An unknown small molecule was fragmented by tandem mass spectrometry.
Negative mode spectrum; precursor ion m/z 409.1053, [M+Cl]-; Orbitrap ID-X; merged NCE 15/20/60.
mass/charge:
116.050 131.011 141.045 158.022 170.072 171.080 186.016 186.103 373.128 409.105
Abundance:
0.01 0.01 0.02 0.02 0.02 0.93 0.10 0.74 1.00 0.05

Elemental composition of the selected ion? C19H17ClF3N4O-
Assign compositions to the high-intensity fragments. 373.128 C19H16F3N4O-, 186.103 C11H12N3-, 171.080 C10H9N3-
Neutral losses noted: ClH (hydrogen chloride) to 373.128
Candidate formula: C19H17F3N4O
How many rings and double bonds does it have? 12
Connectivity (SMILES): Cc1nn(C)c(NC(=O)NCc2cc(F)c(F)c(F)c2)c1-c1ccccc1
